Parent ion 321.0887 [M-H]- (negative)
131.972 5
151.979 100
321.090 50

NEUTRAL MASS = 322.0963
FORMULA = C13H17F3N2O2S
PRECURSOR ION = C13H16F3N2O2S-
FRAGMENTS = 151.979 C4HF3NS-; 131.972 C4F2NS-
RDBE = 5
SMILES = CCC(NC(=O)CC1CCCO1)c1nc(C(F)(F)F)cs1
INSTRUMENT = Bruker timsTOF Pro 2
COLLISION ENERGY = 20 eV
CCS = 171.4
